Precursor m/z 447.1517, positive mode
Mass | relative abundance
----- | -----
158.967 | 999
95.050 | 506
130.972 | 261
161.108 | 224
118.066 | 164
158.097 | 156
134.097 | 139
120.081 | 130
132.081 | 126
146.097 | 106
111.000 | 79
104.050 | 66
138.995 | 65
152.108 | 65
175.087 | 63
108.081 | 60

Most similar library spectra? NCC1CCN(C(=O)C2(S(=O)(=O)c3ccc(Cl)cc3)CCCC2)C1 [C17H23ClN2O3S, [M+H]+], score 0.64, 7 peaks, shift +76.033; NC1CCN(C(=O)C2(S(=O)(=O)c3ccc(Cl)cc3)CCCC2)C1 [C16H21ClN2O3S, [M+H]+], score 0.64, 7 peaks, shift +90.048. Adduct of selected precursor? [M+H]+. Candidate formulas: C24H22F4N2S (+1.0 ppm), C22H24F5O2P (+2.3 ppm), C23H27ClN2O3S (+3.0 ppm); 264 CHNOPSFCl formulas within 10 ppm. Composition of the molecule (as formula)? C23H27ClN2O3S. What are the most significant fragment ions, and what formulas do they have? 158.967 C6H4ClOS+, 130.972 C5H4ClS+, 95.050 C6H7O+. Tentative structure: O=C(N1CCCN(c2ccccc2)CC1)C1(S(=O)(=O)c2ccc(Cl)cc2)CCCC1. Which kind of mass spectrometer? Bruker timsTOF Pro 2. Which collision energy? 60 eV. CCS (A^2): 200.8.
